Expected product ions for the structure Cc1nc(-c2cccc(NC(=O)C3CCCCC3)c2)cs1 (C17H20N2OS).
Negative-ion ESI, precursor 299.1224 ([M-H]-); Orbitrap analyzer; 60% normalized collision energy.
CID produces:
#peak_mz	Relative [%]
299.1209	17
258.0947	18
189.0482	100
148.0218	43
107.0373	10
